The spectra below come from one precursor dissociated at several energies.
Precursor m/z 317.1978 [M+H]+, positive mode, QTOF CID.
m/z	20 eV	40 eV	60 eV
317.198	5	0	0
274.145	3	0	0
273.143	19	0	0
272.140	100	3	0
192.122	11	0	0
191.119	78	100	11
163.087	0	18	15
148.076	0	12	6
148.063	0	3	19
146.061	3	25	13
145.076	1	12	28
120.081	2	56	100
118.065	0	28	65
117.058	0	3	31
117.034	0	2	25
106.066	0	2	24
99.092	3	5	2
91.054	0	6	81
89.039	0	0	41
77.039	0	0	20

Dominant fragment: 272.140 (C15H18N3O2+) at low energy, 120.081 (C8H10N+) at high energy.
Question: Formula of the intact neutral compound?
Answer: C17H24N4O2
Question: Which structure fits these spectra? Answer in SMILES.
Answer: n1oc(CNc2cc(C(=O)NCC)ccc2C)nc1CCCC
